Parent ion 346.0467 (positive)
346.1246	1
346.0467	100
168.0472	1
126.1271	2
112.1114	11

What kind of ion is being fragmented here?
[M+H]+
Provide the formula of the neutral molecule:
C14H20BrNO2S
Anyone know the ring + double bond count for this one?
5
Give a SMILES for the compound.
CC(CS(=O)(=O)c1ccc(Br)cc1)N1CCCCC1
Instrument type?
Orbitrap ID-X
Energy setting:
NCE 20%
